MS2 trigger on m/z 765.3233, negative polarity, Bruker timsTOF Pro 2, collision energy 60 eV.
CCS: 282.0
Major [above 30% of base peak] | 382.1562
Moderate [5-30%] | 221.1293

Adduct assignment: [2M-H]-. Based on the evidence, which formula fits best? C21H22FN3O3. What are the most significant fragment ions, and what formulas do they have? 221.1293 C12H17N2O2-. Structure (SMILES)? C1CC(NC(=O)c2cc(C)oc2C)CCN1C(=O)c1c[nH]c2cc(F)ccc12.
